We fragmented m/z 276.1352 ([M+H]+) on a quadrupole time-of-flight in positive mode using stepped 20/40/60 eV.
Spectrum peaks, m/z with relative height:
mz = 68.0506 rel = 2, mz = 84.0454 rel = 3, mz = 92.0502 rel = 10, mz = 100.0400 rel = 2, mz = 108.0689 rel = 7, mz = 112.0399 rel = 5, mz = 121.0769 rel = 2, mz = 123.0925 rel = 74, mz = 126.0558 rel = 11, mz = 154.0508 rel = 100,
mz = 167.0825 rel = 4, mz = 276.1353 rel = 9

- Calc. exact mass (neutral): 275.1270
- Key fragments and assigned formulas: 167.0825 C8H11N2O2+; 154.0508 C7H8NO3+; 126.0558 C6H8NO2+; 123.0925 C7H11N2+; 112.0399 C5H6NO2+; 108.0689 C6H8N2+; 92.0502 C6H6N+; 84.0454 C4H6NO+
- Which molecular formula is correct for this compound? C14H17N3O3
- How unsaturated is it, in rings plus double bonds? 8
- Assigned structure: C(CC(=O)N(C)c1ncccc1C)N1C(=O)CCC1=O
- Name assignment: 3-(2,5-dioxopyrrolidin-1-yl)-N-methyl-N-(3-methylpyridin-2-yl)propanamide
